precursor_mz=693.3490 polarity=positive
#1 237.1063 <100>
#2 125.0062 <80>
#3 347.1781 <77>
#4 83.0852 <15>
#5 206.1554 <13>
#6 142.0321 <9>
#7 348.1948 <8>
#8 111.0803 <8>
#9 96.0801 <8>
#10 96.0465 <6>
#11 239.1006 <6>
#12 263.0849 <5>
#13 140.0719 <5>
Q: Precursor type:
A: [2M+H]+
Q: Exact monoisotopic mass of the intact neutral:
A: 346.1715
Q: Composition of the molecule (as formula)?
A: C19H26N2O2S
Q: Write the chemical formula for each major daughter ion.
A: 237.1063 C12H17N2OS+, 206.1554 C13H20NO+, 142.0321 C6H8NOS+, 125.0062 C6H5OS+, 83.0852 C6H11+
Q: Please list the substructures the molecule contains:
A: amide, pyrrolidine, thiophene
Q: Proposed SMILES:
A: Cc1cc(C(=O)NC2CC3CN(C(=O)CC4CC4(C)C)CC32)cs1
Q: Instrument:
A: Bruker timsTOF Pro 2
Q: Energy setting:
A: 60 eV
Q: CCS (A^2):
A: 273.2
